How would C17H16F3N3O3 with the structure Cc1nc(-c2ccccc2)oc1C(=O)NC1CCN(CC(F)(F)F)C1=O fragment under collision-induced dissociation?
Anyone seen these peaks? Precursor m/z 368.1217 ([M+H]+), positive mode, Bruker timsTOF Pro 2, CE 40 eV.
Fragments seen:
104.050 = 9; 105.034 = 19; 130.066 = 100 = C9H8N+; 146.042 = 3 = C6H6F2NO+; 158.061 = 71 = C10H8NO+; 160.076 = 23 = C10H10NO+; 166.048 = 7 = C6H7F3NO+; 181.058 = 4 = C6H8F3N2O+; 186.055 = 50 = C11H8NO2+; 229.098 = 64 = C13H13N2O2+; 241.097 = 17 = C14H13N2O2+; 368.122 = 4 = C17H17F3N3O3+
